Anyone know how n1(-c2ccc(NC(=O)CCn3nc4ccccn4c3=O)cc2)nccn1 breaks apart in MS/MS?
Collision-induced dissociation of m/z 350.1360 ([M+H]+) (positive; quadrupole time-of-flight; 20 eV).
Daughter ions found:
M/Z;RA;Annotation
136.051;0.32;C6H6N3O+
148.051;0.06;C7H6N3O+
190.061;1.00;C9H8N3O2+
197.082;0.07;C11H9N4+
215.093;0.06;C11H11N4O+
350.137;0.07;C17H16N7O2+
